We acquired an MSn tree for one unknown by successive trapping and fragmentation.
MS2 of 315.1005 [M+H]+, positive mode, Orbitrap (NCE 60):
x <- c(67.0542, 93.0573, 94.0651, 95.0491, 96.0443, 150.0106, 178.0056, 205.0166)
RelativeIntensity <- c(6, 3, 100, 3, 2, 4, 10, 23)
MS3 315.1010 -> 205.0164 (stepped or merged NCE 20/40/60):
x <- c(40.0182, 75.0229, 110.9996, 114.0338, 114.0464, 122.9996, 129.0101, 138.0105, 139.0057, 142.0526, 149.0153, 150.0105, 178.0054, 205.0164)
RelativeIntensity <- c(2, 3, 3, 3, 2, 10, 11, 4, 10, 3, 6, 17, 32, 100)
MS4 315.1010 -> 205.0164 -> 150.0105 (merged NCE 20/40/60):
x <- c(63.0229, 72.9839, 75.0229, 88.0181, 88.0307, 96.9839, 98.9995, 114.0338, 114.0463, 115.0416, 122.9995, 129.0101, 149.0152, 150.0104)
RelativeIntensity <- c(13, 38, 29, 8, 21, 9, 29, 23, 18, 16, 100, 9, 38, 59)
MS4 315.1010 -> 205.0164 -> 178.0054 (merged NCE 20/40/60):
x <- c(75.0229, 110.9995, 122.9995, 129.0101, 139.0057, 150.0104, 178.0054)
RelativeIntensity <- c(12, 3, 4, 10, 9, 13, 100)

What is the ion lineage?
C16H16ClN4O+ -(C6H10N2)-> C10H6ClN2O+ -(C2HNO)-> C8H5ClN+
C16H16ClN4O+ -(C6H10N2)-> C10H6ClN2O+ -(CHN)-> C9H5ClNO+
Molecular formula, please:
C16H15ClN4O
Structure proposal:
CC(NC(=O)c1cn[nH]c1-c1cccc(Cl)c1)c1ccc[nH]1
